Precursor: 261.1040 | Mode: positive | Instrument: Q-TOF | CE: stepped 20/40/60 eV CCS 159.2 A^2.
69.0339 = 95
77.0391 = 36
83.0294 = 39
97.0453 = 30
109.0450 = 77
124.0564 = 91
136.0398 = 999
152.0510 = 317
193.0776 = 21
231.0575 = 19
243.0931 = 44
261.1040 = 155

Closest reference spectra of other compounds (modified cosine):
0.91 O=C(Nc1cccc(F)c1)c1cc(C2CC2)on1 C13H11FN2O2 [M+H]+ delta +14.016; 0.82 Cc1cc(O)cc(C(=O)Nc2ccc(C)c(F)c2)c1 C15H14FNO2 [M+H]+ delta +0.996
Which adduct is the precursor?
[M+H]+
Which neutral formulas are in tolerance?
C9H16F4N2S (-1.2 ppm), C14H13FN2O2 (+2.4 ppm), C12H18FO3P (-4.0 ppm), C9H14ClFN6 (+5.7 ppm), C8H15F3N2O4 (-6.4 ppm); 22 CHNOPSFCl formulas within 10 ppm
Proposed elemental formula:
C14H13FN2O2
What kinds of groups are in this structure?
amide, benzene ring, aryl fluoride
Structure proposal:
Cc1ccc(F)cc1NC(=O)c1cc(C2CC2)on1
